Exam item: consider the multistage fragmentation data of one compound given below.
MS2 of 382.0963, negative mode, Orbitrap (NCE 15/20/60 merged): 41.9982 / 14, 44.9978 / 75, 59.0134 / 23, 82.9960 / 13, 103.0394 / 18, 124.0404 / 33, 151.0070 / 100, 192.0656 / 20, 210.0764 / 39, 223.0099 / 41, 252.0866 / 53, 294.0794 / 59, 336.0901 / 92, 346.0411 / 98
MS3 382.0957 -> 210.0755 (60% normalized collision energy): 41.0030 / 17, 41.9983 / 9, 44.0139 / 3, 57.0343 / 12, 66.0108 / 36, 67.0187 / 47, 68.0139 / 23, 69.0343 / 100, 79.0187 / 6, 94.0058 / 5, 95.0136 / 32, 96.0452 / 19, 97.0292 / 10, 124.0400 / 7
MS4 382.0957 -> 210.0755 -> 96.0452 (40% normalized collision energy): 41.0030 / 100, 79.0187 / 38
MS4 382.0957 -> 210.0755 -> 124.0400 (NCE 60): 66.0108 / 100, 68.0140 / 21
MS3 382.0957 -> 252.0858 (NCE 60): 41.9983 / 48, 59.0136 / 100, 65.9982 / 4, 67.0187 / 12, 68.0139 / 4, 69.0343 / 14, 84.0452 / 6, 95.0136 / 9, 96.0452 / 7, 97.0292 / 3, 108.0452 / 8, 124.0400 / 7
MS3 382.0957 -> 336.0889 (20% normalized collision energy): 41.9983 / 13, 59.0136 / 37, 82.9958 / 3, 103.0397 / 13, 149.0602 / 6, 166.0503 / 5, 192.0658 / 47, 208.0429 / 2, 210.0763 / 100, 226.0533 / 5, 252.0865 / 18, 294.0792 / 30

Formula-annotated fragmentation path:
C17H20NO7S- -(CH2O2)-> C16H18NO5S-
ADDUCT	[M+HCOO]-
FORMULA	C16H19NO5S
SMILES	CC(=O)OC(C)(C)C(=O)NCC(O)(c1ccco1)c1cccs1
